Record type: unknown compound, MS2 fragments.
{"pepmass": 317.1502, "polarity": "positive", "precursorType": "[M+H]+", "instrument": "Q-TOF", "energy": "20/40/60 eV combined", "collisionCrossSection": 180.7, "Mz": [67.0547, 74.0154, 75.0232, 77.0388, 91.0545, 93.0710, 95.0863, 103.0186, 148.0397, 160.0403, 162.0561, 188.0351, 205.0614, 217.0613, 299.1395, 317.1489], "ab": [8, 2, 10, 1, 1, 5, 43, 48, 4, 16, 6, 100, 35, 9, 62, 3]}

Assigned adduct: [M+H]+. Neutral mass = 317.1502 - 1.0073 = 316.1429 Da.
Against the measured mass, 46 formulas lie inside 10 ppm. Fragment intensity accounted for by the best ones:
C10H20N8O2S -0.2 ppm, 95%
C17H20N2O4 +1.9 ppm, 100%
C15H22F2N2OS +2.6 ppm, 93%
Result: C17H20N2O4 explains the most MS/MS signal at +1.9 ppm, RDBE 9.
Main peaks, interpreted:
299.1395 C17H19N2O3+, loss of water (H2O)
205.0614 C10H9N2O3+, loss of C7H12O
188.0351 C10H6NO3+, loss of C7H15NO
103.0186 C7H3O+, loss of C10H18N2O3
95.0863 C7H11+, loss of C10H10N2O4
The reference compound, CN1C(=O)c2ccc(C(=O)NCC3CCCCC3O)cc2C1=O, has the formula C17H20N2O4.
